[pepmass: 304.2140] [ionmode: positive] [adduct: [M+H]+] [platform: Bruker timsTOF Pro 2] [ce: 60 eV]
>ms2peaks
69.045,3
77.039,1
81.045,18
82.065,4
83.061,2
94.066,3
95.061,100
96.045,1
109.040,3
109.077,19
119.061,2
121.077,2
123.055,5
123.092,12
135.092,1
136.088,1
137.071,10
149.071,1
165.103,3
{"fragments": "137.071 C7H9N2O+; 123.092 C7H11N2+; 123.055 C6H7N2O+; 109.077 C6H9N2+; 95.061 C5H7N2+; 82.065 C5H8N+; 81.045 C4H5N2+; 69.045 C3H5N2+", "formula": "C16H25N5O", "rdbe": "7", "smiles": "CC(CCn1cccn1)NC1CCCOC1c1cnn(C)c1"}
